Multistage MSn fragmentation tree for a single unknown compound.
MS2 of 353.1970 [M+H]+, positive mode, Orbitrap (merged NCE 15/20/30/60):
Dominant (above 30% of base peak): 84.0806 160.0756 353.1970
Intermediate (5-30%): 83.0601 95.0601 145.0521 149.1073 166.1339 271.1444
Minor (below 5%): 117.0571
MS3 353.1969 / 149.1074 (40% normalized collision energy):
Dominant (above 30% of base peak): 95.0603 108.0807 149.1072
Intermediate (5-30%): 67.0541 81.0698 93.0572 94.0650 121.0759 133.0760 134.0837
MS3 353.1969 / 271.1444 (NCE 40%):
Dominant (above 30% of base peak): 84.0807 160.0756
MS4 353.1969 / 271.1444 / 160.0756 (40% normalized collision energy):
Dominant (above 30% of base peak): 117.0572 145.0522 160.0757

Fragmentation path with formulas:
C20H25N4O2+, minus C11H12N2O2 gives C9H13N2+
C20H25N4O2+, minus C4H6N2 gives C16H19N2O2+, minus C6H9NO gives C10H10NO+
FORMULA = C20H24N4O2
SMILES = COc1ccc2[nH]cc(CC(=O)N3CCCCC3c3ccnn3C)c2c1
